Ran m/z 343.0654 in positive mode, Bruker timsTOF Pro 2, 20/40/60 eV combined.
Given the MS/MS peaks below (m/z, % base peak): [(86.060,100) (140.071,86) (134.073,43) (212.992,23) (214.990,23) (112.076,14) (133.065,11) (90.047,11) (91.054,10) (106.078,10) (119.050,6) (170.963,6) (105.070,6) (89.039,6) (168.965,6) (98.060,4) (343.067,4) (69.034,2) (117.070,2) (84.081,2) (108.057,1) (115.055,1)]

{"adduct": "[M+H]+", "formula": "C14H19BrN2O3", "groups": "amide, benzene ring, aryl bromide", "smiles": "Cc1ccc(OC(C)C(=O)NCCCC(N)=O)c(Br)c1", "name": "4-[2-(2-bromo-4-methylphenoxy)propanamido]butanamide"}
